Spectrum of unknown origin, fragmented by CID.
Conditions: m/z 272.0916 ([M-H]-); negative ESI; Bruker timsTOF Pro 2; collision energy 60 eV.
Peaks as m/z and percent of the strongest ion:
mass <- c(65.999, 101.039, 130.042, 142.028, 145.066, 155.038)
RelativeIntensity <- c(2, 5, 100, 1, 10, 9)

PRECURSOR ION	C15H14NO4-
FORMULA	C15H15NO4
RDBE	9
GROUPS	lactone, amide, benzene ring, furan
SMILES	CCc1ccc2occ(C(=O)NC3COC(=O)C3)c2c1
